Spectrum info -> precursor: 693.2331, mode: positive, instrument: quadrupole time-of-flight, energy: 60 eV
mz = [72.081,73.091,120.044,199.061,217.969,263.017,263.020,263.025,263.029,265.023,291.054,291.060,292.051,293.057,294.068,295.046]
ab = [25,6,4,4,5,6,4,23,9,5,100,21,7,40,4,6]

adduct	[2M+H]+
formula	C15H23ClN2O3S
smiles	CCN(CC)S(=O)(=O)c1cc(C(=O)NC(C)(C)C)ccc1Cl
